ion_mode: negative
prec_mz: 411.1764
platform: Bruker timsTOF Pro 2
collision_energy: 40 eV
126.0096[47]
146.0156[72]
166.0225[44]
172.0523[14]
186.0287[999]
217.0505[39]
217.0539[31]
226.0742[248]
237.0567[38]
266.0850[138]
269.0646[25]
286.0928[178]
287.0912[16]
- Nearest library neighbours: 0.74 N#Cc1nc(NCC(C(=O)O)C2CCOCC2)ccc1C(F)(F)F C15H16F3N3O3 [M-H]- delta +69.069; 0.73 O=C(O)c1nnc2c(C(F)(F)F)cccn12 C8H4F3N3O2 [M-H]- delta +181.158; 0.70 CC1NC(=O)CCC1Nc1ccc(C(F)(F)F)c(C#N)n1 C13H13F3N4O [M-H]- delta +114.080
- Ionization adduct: [M-H]-
- Molecular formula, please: C18H23F3N6O2
- Peak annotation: 286.0928 C11H11F3N5O-, 186.0287 C7H3F3N3-, 146.0156 C7HFN3-
- Putative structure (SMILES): C(CNC(=O)NC1CCCCC1)C(=O)NCc1nnc2ccc(C(F)(F)F)cn12
